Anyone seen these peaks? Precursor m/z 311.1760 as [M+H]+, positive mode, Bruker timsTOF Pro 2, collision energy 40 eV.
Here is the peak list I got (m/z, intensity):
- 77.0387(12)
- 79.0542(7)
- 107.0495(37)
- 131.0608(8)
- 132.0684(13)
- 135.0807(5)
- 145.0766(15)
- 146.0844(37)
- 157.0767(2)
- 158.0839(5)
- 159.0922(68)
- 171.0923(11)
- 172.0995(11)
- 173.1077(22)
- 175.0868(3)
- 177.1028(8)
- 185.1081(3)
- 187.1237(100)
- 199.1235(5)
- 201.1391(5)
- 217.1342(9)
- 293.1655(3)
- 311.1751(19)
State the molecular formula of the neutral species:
C19H22N2O2
Can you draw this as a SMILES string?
OCCCc1nc2ccccc2n1CCCOc1ccccc1
What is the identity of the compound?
3-[1-(3-phenoxypropyl)-1H-1,3-benzodiazol-2-yl]propan-1-ol
